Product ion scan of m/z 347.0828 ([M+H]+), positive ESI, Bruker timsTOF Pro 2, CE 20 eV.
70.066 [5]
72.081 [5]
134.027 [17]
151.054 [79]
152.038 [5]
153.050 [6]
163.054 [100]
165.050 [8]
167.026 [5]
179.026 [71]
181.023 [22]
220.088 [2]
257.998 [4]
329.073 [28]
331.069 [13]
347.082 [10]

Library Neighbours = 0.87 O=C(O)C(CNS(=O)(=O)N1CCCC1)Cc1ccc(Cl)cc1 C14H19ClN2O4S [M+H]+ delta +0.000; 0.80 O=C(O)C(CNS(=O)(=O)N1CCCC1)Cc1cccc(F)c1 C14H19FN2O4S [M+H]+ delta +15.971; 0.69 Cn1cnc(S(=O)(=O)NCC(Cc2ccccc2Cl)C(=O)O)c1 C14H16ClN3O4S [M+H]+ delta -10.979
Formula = C14H19ClN2O4S
Fragments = 329.073 C14H18ClN2O3S+; 179.026 C10H8ClO+; 134.027 C4H8NO2S+; 72.081 C4H10N+; 70.066 C4H8N+
Neutral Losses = H2O (water) to 329.073
Smiles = S(=O)(=O)(NCC(Cc1cccc(Cl)c1)C(=O)O)N1CCCC1
Name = 2-[(3-chlorophenyl)methyl]-3-[(pyrrolidine-1-sulfonyl)amino]propanoic acid
